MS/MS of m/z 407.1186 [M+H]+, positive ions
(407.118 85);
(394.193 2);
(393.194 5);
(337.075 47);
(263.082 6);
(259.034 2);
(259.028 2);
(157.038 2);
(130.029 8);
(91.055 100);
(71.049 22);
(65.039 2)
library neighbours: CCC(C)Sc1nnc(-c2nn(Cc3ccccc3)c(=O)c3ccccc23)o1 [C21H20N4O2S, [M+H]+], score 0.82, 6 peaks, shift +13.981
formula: C21H18N4O3S
fragments: 337.075 C17H13N4O2S+, 91.055 C7H7+, 71.049 C4H7O+
diagnostic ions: 91.055 = benzyl/tropylium
name: 2-benzyl-4-[5-(oxolan-3-ylsulfanyl)-1,3,4-oxadiazol-2-yl]-1,2-dihydrophthalazin-1-one
smiles: O=c1c2ccccc2c(-c2nnc(SC3CCOC3)o2)nn1Cc1ccccc1
instrument: Bruker timsTOF Pro 2
collision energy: 20/40/60 eV combined
ccs: 200.0
